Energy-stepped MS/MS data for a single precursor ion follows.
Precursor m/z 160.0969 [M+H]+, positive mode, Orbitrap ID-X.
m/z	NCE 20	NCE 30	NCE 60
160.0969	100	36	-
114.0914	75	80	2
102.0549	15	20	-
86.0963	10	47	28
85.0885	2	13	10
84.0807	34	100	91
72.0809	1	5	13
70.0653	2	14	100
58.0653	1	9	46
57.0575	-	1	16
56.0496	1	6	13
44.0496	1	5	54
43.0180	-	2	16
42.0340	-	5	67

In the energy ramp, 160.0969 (C7H14NO3+) starts as the base peak and 70.0653 (C4H8N+) ends as it.
1. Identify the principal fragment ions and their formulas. 114.0914 C6H12NO+, 102.0549 C4H8NO2+, 86.0963 C5H12N+, 85.0885 C5H11N+, 84.0807 C5H10N+, 72.0809 C4H10N+, 70.0653 C4H8N+, 58.0653 C3H8N+
2. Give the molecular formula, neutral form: C7H13NO3
3. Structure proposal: CC1CN(C)CC(C(=O)O)O1
